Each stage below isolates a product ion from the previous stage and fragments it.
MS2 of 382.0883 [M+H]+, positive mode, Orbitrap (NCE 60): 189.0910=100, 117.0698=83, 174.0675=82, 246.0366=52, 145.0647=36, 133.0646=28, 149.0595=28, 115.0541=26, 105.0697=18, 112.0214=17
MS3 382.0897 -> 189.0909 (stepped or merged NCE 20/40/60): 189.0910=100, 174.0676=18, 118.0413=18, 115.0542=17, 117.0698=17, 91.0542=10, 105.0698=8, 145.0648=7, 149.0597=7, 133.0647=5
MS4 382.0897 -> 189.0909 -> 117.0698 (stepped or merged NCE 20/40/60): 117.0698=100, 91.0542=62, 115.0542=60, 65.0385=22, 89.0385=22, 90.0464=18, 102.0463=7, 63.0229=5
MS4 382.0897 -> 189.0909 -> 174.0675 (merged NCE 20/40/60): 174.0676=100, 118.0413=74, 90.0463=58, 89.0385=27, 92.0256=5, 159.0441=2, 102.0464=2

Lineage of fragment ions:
C16H20N3O4S2+ -(C4H7N3O2S2)-> C12H13O2+ -(C3H4O2)-> C9H9+
C16H20N3O4S2+ -(C4H7N3O2S2)-> C12H13O2+ -(CH3)-> C11H10O2+
formula: C16H19N3O4S2
smiles: Cc1nc(N2CCCC2c2ccc3c(c2)OCCO3)sc1S(N)(=O)=O
